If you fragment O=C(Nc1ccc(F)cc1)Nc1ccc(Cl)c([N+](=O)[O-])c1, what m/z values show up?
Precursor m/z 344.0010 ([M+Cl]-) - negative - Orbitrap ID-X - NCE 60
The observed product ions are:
170.9965 100 C6H4ClN2O2-
140.9985 21
123.9956 3 C6H3ClN-
110.0408 3 C6H5FN-
45.9930 46 NO2-
